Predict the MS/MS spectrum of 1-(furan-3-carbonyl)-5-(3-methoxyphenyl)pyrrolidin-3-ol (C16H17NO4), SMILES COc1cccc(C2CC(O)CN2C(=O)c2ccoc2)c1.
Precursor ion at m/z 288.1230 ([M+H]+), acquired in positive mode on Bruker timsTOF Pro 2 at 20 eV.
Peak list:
low (0-5%): 270.114 [C16H16NO3+], 135.081 [C9H11O+]
mid (5-30%): 154.050 [C7H8NO3+], 144.057 [C10H8O+], 180.066 [C9H10NO3+], 112.040 [C5H6NO2+]
high (30-100%): 159.081 [C11H11O+], 288.124 [C16H18NO4+], 95.013 [C5H3O2+]
CCS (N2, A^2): 163.7
